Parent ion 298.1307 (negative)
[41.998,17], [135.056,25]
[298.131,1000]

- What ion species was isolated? [M-H]-
- Which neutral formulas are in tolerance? C15H25NOS2 (+0.7 ppm), C15H17N5O2 (-0.8 ppm), C12H18FN5O3 (-4.7 ppm); 13 CHNOPSFCl formulas within 5 ppm
- Which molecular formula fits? C15H17N5O2
- Which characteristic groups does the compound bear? amide, benzene ring
- What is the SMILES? Cn1nnc2c1CC(C(=O)Nc1ccc(C(N)=O)cc1)CC2
- Record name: N-(4-carbamoylphenyl)-1-methyl-4,5,6,7-tetrahydro-1H-1,2,3-benzotriazole-6-carboxamide
- MS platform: Orbitrap ID-X
- Which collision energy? NCE 20
